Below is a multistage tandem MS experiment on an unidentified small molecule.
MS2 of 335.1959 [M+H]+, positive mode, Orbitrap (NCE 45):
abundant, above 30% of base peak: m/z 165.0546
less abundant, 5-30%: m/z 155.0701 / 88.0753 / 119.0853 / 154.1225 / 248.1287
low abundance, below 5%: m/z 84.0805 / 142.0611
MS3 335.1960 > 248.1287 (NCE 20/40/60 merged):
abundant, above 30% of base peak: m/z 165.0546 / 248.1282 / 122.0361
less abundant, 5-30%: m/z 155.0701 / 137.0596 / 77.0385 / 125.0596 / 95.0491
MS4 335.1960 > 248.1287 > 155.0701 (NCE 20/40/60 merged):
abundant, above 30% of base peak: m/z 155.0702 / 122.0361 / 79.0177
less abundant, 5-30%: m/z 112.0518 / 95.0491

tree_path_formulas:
C18H27N2O4+ -(C4H9NO)-> C14H18NO3+
FORMULA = C18H26N2O4
SMILES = COc1cc(OC)cc(C(=O)NCC2(N3CCOCC3)CCC2)c1
